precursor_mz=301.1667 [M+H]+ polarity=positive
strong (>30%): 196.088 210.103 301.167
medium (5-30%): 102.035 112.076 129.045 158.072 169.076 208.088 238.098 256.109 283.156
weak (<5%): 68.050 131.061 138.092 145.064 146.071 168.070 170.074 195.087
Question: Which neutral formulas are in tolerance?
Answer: C10H26Cl2N6 (-0.6 ppm), C16H20N4O2 (+2.7 ppm), C15H24O6 (+7.1 ppm); 25 CHNOPSFCl formulas within 10 ppm
Question: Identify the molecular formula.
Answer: C16H20N4O2
Question: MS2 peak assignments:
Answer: 283.156 C16H19N4O+; 256.109 C14H14N3O2+; 238.098 C14H12N3O+; 210.103 C13H12N3+; 196.088 C12H10N3+; 169.076 C11H9N2+; 129.045 C8H5N2+; 112.076 C6H10NO+
Question: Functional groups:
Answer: amide, alcohol, benzene ring, pyrrolidine, pyrimidine
Question: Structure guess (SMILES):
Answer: c12ccccc1nc(N1CC(O)C(CC(=O)N(C)C)C1)nc2
Question: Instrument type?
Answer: Bruker timsTOF Pro 2
Question: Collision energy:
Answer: 20/40/60 eV combined
Question: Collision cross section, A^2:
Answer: 169.6
